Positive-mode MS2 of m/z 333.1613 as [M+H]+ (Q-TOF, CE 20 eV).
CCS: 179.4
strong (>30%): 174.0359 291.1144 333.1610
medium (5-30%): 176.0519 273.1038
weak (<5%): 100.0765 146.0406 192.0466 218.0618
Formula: C18H21FN2O3
Smiles: CC(C)OCC1CN(C(=O)c2cnc3ccc(F)cc3c2)CCO1
